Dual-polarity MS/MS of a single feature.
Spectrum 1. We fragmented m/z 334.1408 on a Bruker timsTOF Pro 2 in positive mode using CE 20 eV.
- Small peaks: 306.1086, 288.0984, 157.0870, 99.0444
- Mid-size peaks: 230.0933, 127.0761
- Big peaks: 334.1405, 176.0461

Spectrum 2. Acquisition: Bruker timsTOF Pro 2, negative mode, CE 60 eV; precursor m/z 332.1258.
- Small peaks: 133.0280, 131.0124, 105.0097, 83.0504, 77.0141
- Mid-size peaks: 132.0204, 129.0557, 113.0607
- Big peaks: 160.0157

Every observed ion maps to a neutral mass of 333.1335 from 334.1408 as [M+H]+, 333.1331 from 332.1258 as [M-H]-.
Anyone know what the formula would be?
C16H19N3O5
Which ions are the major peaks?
from the [M+H]+ precursor, 230.0933 C12H12N3O2+, 176.0461 C8H6N3O2+, 127.0761 C7H11O2+
Structure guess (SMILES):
n1oc2ncc(NC(=O)C3(C(=O)OCC)CCOCC3)cc2c1C
